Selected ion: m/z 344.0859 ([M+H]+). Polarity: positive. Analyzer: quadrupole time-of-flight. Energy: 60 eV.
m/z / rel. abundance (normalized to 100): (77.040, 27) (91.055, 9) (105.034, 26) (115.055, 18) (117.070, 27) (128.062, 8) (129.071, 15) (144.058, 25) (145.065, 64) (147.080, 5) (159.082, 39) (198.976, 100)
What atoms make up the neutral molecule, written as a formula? C15H22BrNO3
Formula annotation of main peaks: 198.976 C8H8BrO+; 159.082 C11H11O+; 145.065 C10H9O+; 117.070 C9H9+; 77.040 C6H5+
Product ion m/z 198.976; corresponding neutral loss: C7H15NO2
Predicted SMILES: CCCC(=O)NCC(CO)Cc1ccc(OC)c(Br)c1
